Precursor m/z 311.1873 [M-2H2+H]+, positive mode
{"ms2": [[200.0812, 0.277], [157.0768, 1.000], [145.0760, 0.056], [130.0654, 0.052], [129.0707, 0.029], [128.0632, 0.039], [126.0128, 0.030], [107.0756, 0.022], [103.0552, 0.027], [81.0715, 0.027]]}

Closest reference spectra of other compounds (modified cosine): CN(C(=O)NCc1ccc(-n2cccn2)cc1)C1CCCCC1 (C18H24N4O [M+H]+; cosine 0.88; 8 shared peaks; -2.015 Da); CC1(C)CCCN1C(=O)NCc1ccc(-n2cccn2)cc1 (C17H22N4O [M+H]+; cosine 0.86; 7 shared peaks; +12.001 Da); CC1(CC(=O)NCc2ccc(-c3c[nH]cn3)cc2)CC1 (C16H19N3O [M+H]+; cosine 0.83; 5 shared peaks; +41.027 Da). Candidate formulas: C15H27FN4O2 (-1.5 ppm), C18H26N4O (+2.1 ppm), C8H24F2N10O (+3.4 ppm), C17H31ClN2O (-3.7 ppm), C11H23FN10 (+7.0 ppm); 13 CHNOPSFCl formulas within 10 ppm. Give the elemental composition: C18H26N4O. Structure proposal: C(C)n1nc(C)c(CN2CCN(c3ccccc3O)CC2)c1C. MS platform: Bruker timsTOF Pro 2. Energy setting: 40 eV. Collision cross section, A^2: 169.7.
